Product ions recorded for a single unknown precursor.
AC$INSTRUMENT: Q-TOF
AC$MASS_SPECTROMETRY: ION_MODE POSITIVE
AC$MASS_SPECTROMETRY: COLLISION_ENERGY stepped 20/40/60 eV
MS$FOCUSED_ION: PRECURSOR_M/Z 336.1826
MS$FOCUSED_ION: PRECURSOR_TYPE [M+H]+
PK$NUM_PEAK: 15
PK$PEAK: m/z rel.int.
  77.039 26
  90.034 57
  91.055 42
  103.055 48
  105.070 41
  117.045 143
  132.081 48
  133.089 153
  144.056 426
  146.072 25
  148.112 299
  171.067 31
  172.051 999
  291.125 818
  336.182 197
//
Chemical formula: C19H21N5O
Top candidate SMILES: CN(C)CC(NC(=O)c1ccc(-c2ncn[nH]2)cc1)c1ccccc1
